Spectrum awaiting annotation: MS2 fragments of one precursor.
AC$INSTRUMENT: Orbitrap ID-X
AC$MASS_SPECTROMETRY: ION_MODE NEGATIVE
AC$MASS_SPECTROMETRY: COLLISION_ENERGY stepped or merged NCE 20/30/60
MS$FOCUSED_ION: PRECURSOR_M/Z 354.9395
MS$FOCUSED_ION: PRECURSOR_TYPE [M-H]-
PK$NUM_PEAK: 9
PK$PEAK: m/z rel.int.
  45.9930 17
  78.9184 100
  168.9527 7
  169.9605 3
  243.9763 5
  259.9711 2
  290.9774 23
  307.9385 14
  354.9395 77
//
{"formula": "C12H9BrN2O4S", "smiles": "O=S(=O)(Nc1ccc(Br)cc1)c1ccccc1[N+](=O)[O-]"}
